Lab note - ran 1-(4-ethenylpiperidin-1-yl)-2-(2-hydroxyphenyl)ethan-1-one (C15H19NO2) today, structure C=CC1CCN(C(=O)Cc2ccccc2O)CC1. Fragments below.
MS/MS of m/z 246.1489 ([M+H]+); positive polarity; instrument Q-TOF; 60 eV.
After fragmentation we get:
large (over 30%): m/z 77.0389 [C6H5+] / 79.0546 [C6H7+]
medium (5 to 30%): m/z 107.0494 [C7H7O+]
small (up to 5%): m/z 91.0546 [C7H7+]
CCS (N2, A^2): 155.2
